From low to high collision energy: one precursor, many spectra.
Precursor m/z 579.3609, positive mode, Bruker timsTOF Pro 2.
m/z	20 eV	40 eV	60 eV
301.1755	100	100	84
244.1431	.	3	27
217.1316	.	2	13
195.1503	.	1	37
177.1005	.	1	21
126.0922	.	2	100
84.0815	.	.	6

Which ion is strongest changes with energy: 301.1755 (C13H22N6NaO+) at the low end, 126.0922 (C7H12NO+) at the high end.
{"adduct": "[2M+Na]+", "fragments": "301.1755 C13H22N6NaO+; 217.1316 C11H18N2NaO+; 195.1503 C11H19N2O+; 177.1005 C8H14N2NaO+; 126.0922 C7H12NO+", "formula": "C13H22N6O", "name": "N-cyclopropyl-N-({1-[(1-methyl-1H-1,2,3,4-tetrazol-5-yl)methyl]pyrrolidin-2-yl}methyl)acetamide", "smiles": "CC(=O)N(CC1CCCN1Cc1nnnn1C)C1CC1"}
